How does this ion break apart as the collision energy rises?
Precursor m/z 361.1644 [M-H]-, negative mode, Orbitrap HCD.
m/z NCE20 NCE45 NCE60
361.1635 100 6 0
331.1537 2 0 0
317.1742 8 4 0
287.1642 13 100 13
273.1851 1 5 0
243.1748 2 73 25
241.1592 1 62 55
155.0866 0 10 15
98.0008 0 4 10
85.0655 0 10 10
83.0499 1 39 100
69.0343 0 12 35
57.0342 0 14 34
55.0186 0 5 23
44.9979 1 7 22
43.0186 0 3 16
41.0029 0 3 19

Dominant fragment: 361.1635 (C20H25O6-) at low energy, 83.0499 (C5H7O-) at high energy.
Elemental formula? C20H26O6. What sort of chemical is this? Terpene lactones. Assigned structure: C1CC(C)C(C)(CCC2=CC(=O)OC2O)C2CC(O)C=C3C(=O)OCC132.
